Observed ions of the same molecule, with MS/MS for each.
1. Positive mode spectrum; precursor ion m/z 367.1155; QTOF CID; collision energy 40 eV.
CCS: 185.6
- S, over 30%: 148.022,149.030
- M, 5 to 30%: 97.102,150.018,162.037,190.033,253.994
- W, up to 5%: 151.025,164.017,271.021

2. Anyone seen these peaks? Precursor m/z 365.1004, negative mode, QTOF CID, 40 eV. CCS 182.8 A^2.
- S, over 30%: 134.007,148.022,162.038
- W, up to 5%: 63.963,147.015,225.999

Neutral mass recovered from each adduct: 366.1082 from 367.1155 as [M+H]+, 366.1077 from 365.1004 as [M-H]-.
FORMULA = C17H22N2O3S2
FRAGMENTS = from the [M+H]+ precursor, 271.021 C10H11N2O3S2+; 253.994 C10H8NO3S2+; 149.030 C8H7NS+; 148.022 C8H6NS+; 97.102 C7H13+
SMILES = N(C(=O)CS(=O)(=O)Cc1nc2ccccc2s1)C1CCCCC1C
